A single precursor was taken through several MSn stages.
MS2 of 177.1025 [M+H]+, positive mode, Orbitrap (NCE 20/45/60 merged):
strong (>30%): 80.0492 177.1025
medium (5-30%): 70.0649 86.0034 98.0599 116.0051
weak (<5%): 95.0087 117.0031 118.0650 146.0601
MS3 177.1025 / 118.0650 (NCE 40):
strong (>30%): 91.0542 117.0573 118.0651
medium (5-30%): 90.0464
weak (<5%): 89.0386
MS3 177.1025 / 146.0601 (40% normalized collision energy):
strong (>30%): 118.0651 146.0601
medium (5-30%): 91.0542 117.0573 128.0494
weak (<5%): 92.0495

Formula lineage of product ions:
C10H13N2O+, minus C2H5NO gives C8H8N+
C10H13N2O+, minus CH5N gives C9H8NO+
{"formula": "C10H12N2O", "class": "Pyrrolidinylpyridines", "smiles": "CN1C(=O)CCC1c1cccnc1", "name": "cotinine"}
